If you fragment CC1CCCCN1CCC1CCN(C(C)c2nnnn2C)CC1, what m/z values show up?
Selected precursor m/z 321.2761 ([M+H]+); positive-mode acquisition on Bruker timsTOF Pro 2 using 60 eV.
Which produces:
HIGH: 110.097 [C7H12N+] 138.128 [C9H16N+] 140.144 [C9H18N+] | MID: 79.055 [C6H7+] 81.070 [C6H9+] 82.066 [C5H8N+] 84.081 [C5H10N+] 96.081 [C6H10N+] 108.081 [C7H10N+] 112.113 [C7H14N+] | LOW: 67.055 [C5H7+] 72.082 [C4H10N+] 77.039 [C6H5+] 80.050 [C5H6N+] 83.061 93.070 [C7H9+] 95.073 [C6H9N+] 95.086 [C7H11+] 124.113 [C8H14N+]
CCS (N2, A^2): 174.1
